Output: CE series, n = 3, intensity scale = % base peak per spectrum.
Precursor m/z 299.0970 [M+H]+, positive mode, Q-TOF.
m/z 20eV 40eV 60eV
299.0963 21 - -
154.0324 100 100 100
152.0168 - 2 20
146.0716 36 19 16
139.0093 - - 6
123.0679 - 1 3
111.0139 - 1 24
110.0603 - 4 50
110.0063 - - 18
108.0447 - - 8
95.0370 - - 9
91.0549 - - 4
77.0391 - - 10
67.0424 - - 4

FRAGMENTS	154.0324 C7H8NOS+; 152.0168 C7H6NOS+; 146.0716 C8H8N3+; 111.0139 C5H5NS+; 110.0603 C6H8NO+; 110.0063 C5H4NS+; 77.0391 C6H5+
FORMULA	C15H14N4OS
SMILES	COc1ccnc(CSc2nncn2-c2ccccc2)c1
NAME	4-methoxy-2-{[(4-phenyl-4H-1,2,4-triazol-3-yl)sulfanyl]methyl}pyridine
